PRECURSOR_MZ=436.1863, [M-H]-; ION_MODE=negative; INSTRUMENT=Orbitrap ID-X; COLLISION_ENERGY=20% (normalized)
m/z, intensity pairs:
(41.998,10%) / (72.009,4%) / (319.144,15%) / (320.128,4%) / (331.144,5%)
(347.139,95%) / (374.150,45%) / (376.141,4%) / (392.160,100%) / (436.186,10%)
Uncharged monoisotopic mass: 437.1951. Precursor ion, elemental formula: C24H26N3O5-. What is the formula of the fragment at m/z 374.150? C22H20N3O3-. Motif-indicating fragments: 41.998 = cyanate. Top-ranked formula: C24H27N3O5. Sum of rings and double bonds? 13. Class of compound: Benzenoids > Benzene and substituted derivatives > Benzoic acids and derivatives. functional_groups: amide, alcohol, tertiary amine, benzene ring, morpholine, alkyne. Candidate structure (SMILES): c1cc(C(=O)NC(C(=O)NO)C(C)O)ccc1C#Cc1ccc(CN2CCOCC2)cc1.
